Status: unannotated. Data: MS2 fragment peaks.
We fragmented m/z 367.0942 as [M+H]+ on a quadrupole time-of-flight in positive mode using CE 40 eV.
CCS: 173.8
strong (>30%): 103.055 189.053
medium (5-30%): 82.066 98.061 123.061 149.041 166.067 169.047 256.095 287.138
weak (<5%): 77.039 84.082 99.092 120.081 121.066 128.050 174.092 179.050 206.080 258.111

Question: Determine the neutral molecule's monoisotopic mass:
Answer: 366.0861
Question: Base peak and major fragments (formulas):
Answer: 287.138 C14H18F3N2O+; 256.095 C13H13F3NO+; 189.053 C9H8F3O+; 98.061 C5H8NO+; 82.066 C5H8N+
Question: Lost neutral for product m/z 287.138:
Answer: O3S
Question: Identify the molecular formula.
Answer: C14H17F3N2O4S
Question: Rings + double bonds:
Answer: 6
Question: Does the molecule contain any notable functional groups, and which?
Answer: amide; sulfonamide; benzene ring; trifluoromethyl
Question: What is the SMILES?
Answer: CN1CCC(C(=O)NCCc2ccccc2OC(F)(F)F)S1(=O)=O
